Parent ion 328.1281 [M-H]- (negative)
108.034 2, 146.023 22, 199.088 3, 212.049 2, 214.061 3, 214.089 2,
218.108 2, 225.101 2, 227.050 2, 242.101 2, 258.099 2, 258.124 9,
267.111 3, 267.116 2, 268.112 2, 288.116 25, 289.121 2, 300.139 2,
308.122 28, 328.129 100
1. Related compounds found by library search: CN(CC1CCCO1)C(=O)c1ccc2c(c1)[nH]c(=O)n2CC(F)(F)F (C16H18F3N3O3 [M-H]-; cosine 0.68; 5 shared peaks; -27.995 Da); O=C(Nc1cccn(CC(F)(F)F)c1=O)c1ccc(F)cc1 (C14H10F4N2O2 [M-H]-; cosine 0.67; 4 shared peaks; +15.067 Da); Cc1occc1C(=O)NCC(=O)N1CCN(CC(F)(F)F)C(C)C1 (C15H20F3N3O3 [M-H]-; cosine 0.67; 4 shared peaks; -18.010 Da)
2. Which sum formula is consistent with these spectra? C15H18F3N3O2
3. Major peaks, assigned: 308.122 C15H16F2N3O2-, 288.116 C15H15FN3O2-, 258.124 C14H16N3O2-, 199.088 C12H11N2O-, 146.023 C6H3F3N-
4. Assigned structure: CC(C)CC1C(=O)NCCN1C(=O)c1cncc(C(F)(F)F)c1
5. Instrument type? Bruker timsTOF Pro 2
6. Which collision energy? stepped 20/40/60 eV
7. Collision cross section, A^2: 173.8
